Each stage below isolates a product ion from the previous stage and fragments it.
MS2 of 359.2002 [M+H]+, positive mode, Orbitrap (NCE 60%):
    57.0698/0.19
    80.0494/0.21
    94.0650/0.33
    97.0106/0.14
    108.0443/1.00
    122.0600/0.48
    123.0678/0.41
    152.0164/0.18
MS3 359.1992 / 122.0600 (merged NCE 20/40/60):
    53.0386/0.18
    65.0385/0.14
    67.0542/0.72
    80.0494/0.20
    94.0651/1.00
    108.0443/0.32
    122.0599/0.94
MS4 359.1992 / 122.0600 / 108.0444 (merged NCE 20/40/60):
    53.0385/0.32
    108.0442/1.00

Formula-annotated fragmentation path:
C17H31N2O4S+, minus C10H23NO3S gives C7H8NO+, minus CH2 gives C6H6NO+
What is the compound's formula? C17H30N2O4S. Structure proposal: O=S1(=O)CCC(C(=O)NC(C)(C)CC(C)(C)C)C12CN(C(C)=O)C2. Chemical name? 2-acetyl-5,5-dioxo-N-(2,4,4-trimethylpentan-2-yl)-5lambda6-thia-2-azaspiro[3.4]octane-8-carboxamide.
